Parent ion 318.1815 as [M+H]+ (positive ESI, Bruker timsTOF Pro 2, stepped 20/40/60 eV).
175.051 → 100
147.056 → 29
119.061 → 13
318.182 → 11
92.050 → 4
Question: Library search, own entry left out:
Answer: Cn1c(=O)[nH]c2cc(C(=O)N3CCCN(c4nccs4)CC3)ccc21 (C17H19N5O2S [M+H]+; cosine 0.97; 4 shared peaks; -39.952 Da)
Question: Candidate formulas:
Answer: C17H23N3O3 (+0.9 ppm), C16H28ClNO3 (-4.9 ppm), C9H24FN5O6 (+10.0 ppm); 23 CHNOPSFCl formulas within 10 ppm
Question: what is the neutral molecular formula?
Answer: C17H23N3O3
Question: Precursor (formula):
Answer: C17H24N3O3+
Question: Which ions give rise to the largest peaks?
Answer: 175.051 C9H7N2O2+, 147.056 C8H7N2O+, 119.061 C7H7N2+
Question: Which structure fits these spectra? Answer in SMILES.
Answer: CCOCC1CCCN(C(=O)c2ccc3c(c2)[nH]c(=O)n3C)C1
